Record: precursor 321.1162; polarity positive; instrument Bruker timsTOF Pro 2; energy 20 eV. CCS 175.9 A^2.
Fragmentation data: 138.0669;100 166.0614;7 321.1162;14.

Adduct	[M+H]+
Neutral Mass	320.1085
Formula	C15H14F2N4O2
Precursor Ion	C15H15F2N4O2+
Fragments	166.0614 C7H8N3O2+
Smiles	Cc1cc(NC(=O)C(=O)N2CCc3c(F)cc(F)cc32)nn1C
